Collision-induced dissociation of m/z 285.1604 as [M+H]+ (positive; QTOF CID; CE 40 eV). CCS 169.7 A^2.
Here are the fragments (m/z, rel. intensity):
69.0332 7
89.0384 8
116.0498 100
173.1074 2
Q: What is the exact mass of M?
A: 284.1525
Q: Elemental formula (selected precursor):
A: C17H21N2O2+
Q: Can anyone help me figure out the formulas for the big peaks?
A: 116.0498 C8H6N+, 89.0384 C7H5+, 69.0332 C4H5O+
Q: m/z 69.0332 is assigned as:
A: C4H5O+
Q: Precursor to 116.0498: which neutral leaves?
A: C9H15NO2
Q: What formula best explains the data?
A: C17H20N2O2
Q: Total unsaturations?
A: 9
Q: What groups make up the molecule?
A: amide, nitrile, benzene ring
Q: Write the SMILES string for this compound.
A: CC1OCCC1C(=O)N(Cc1ccc(C#N)cc1)C1CC1
Q: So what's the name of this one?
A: N-[(4-cyanophenyl)methyl]-N-cyclopropyl-2-methyloxolane-3-carboxamide
